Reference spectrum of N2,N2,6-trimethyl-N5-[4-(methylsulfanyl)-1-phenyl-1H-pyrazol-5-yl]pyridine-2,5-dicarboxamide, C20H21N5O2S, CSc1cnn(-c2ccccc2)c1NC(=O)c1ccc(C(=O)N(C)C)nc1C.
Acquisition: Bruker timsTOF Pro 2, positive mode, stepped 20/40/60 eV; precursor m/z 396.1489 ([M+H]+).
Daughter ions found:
396.150:100[C20H22N5O2S+] 191.083:40[C10H11N2O2+] 276.101:16 275.094:13[C16H11N4O+] 232.055:13[C11H10N3OS+] 163.087:10[C9H11N2O+] 323.097:9[C17H15N4OS+] 185.059:7 249.091:7 205.045:6 248.086:6 250.096:4 120.045:4[C7H6NO+] 92.051:4[C6H6N+] 161.072:3[C9H9N2O+] 247.098:3[C15H11N4+] 220.088:2 217.032:2 94.066:2[C6H8N+] 148.040:2[C8H6NO2+]
Ion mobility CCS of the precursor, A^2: 191.1
